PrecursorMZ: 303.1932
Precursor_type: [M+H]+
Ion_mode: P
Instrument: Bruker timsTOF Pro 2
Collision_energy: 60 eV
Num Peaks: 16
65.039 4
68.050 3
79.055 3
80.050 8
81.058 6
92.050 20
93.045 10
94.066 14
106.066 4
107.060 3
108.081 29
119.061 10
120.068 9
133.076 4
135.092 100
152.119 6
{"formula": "C15H22N6O", "name": "1-{[4-(dimethylamino)pyridin-2-yl]methyl}-3-(3-ethyl-1-methyl-1H-pyrazol-4-yl)urea", "smiles": "CCc1nn(C)cc1NC(=O)NCc1cc(N(C)C)ccn1"}
